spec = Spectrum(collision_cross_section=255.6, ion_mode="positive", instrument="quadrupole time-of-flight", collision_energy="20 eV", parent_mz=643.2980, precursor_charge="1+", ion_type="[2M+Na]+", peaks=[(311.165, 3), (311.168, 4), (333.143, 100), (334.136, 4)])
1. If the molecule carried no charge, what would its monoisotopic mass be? 310.1542
2. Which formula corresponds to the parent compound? C16H18N6O
3. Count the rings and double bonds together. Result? 11
